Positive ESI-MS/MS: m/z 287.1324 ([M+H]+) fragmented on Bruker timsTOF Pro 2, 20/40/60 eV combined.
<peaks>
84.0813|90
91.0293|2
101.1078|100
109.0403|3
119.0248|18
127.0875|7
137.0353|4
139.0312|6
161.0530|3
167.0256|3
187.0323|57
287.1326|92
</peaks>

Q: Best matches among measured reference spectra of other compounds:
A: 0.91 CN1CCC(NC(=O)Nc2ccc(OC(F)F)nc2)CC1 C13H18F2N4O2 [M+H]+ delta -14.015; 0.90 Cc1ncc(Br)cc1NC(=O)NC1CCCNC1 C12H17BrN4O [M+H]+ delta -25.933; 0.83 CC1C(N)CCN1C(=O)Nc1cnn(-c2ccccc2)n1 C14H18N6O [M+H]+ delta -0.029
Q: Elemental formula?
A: C12H16F2N4O2
Q: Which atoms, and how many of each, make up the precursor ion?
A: C12H17F2N4O2+
Q: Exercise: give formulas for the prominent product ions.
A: 187.0323 C7H5F2N2O2+; 167.0256 C7H4FN2O2+; 137.0353 C6H5N2O2+; 127.0875 C6H11N2O+; 101.1078 C5H13N2+; 84.0813 C5H10N+
Q: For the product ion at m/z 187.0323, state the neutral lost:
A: C5H12N2
Q: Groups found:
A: secondary amine; urea; pyridine; piperidine
Q: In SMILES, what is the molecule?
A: O=C(Nc1ccc(OC(F)F)nc1)NC1CCNCC1
